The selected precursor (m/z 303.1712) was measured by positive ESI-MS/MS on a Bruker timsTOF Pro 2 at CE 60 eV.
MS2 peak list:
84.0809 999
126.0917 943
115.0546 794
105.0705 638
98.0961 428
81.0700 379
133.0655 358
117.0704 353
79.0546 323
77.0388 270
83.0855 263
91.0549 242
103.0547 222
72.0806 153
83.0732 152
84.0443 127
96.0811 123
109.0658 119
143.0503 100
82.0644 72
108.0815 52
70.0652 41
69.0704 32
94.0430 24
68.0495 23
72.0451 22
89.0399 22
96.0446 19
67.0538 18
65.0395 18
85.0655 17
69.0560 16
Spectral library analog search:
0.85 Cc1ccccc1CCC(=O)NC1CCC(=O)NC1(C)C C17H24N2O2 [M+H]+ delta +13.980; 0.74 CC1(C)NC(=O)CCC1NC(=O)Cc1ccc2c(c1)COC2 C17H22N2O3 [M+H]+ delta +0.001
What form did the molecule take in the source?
[M+H]+
So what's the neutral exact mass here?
302.1630
Which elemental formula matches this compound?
C17H22N2O3
Proposed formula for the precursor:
C17H23N2O3+
Give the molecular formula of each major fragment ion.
126.0917 C7H12NO+; 115.0546 C9H7+; 84.0809 C5H10N+
Compound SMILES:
CC1(C)NC(=O)CCC1NC(=O)C1(O)Cc2ccccc2C1
